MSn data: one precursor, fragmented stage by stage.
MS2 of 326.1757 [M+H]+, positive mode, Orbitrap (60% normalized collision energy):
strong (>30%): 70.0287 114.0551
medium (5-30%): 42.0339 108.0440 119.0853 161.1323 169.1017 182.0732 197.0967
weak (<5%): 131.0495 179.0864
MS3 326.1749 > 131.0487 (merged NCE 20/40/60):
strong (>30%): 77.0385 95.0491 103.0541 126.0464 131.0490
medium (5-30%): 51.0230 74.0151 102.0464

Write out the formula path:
C20H24NO3+ -(C11H17NO2)-> C9H7O+
Q: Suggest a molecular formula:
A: C20H23NO3
Q: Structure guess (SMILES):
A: Cc1ccc(C(CC(=O)N2CCOCC2)c2ccccc2)c(O)c1
